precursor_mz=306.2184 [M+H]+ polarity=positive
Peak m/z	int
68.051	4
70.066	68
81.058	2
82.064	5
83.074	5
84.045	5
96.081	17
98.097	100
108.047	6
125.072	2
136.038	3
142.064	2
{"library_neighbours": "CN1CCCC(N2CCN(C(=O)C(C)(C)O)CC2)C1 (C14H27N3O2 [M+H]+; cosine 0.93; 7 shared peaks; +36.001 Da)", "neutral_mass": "305.2103", "formula": "C17H27N3O2", "smiles": "Cc1cc(C(=O)N(CC(C)C)C2CCN(C)CC2)cc(O)n1", "instrument": "Bruker timsTOF Pro 2", "collision_energy": "60 eV", "ccs": "177.6"}
